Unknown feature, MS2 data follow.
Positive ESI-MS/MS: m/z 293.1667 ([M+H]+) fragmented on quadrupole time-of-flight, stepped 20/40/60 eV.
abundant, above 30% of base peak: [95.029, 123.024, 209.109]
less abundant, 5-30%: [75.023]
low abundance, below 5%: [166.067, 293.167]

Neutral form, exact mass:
292.1587
Give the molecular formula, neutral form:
C16H21FN2O2
Rings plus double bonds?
7
Give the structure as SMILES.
CCC(C)C(=O)N1CCN(C(=O)c2ccc(F)cc2)CC1
Name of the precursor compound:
1-[4-(4-fluorobenzoyl)piperazin-1-yl]-2-methylbutan-1-one
